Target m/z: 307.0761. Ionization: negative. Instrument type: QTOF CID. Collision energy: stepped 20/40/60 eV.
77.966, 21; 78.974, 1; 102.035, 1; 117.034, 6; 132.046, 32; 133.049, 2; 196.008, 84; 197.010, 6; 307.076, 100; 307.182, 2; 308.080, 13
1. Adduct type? [M-H]-
2. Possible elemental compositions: C14H16N2O4S (+1.0 ppm), C12H13FN6OS (-7.1 ppm), C11H20N2O4S2 (-10.0 ppm); 64 CHNOPSFCl formulas within 10 ppm
3. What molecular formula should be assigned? C14H16N2O4S
4. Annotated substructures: lactam; sulfonamide; benzene ring; furan
5. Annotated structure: CC1NC(=O)CCC1NS(=O)(=O)c1cccc2ccoc12
